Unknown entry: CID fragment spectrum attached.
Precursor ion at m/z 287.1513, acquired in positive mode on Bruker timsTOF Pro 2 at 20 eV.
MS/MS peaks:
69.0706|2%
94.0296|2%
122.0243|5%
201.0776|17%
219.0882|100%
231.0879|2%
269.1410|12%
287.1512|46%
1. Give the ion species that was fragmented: [M+H]+
2. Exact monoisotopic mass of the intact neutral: 286.1430
3. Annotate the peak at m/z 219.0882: C10H11N4O2+
4. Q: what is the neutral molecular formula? C15H18N4O2
5. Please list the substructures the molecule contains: amide; pyridine; pyrazole
6. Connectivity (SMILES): Cc1cc(NC(=O)c2cccc(=O)[nH]2)nn1C(C)C1CC1
